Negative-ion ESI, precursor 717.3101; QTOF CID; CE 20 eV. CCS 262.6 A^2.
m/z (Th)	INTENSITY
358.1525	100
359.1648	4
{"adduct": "[2M-H]-", "formula": "C17H21N5O4", "rdbe": "10"}
